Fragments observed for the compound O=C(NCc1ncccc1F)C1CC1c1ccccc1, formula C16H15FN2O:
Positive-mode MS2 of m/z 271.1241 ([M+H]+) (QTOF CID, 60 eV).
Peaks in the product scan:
Intense (>30%) at m/z 91.055, 115.055 [C9H7+], 127.055 [C10H7+].
Moderate (5-30%) at m/z 77.039, 101.039, 110.041 [C6H5FN+], 117.070 [C9H9+], 126.047.
